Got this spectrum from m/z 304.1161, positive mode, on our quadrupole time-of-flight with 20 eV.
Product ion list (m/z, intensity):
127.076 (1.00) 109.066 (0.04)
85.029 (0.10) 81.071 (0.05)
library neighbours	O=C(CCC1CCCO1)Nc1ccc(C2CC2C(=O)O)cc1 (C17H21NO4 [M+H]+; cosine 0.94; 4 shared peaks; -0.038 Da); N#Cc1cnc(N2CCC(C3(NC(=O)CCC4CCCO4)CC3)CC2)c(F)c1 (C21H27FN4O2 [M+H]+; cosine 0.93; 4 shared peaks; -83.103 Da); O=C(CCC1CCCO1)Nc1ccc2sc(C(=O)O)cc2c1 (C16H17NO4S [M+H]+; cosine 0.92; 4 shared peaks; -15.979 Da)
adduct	[M+H]+
formula	C14H16F3NO3
fragments	127.076 C7H11O2+; 85.029 C4H5O2+; 81.071 C6H9+
name	N-[2-(difluoromethoxy)-4-fluorophenyl]-3-(oxolan-2-yl)propanamide
smiles	O=C(CCC1CCCO1)Nc1ccc(F)cc1OC(F)F
